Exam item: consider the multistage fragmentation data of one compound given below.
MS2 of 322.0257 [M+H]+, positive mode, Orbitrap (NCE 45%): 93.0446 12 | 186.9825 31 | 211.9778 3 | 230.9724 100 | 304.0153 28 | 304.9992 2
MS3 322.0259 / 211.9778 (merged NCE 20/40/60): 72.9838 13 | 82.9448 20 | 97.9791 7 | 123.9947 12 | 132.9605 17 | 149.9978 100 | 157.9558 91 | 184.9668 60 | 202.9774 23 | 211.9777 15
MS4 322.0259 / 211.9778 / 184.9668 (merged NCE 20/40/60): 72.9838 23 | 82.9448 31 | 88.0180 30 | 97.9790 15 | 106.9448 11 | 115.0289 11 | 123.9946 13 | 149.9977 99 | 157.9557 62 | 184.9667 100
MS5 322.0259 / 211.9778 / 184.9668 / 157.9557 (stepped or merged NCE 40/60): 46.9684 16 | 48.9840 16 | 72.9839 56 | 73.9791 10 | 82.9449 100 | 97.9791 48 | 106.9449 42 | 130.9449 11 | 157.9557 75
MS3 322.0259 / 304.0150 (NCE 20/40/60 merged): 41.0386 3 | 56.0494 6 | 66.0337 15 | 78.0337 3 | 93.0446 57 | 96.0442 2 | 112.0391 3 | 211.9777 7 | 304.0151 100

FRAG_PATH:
C13H10Cl2N5O+, minus C5H6N2O gives C8H4Cl2N3+, minus CHN gives C7H3Cl2N2+, minus CHN gives C6H2Cl2N+
C13H10Cl2N5O+, minus H2O gives C13H8Cl2N5+
What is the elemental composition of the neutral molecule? C13H9Cl2N5O
Identify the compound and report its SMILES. c1c(C(=O)NNc2ccccn2)nc2c(Cl)cc(Cl)cn12
